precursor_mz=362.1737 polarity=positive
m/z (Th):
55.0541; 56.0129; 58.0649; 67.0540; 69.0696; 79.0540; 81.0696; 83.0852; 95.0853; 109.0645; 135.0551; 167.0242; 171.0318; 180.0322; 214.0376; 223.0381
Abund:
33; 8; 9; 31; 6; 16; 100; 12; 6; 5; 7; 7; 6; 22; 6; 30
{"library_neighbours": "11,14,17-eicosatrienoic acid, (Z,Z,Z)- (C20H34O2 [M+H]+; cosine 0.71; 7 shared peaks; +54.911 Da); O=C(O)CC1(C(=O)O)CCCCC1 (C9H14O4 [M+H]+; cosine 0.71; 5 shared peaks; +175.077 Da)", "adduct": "[M+H]+", "neutral_mass": "361.1669", "formula": "C18H24ClN5O", "fragments": "223.0381 C9H8ClN4O+; 180.0322 C8H7ClN3+; 83.0852 C6H11+; 81.0696 C6H9+; 79.0540 C6H7+; 67.0540 C5H7+; 58.0649 C3H8N+; 55.0541 C4H7+", "smiles": "O=C(NCCc1cnc2c(Cl)cnn2c1)N1CC(C2CCCCC2)C1", "instrument": "Orbitrap ID-X", "collision_energy": "NCE 60%"}
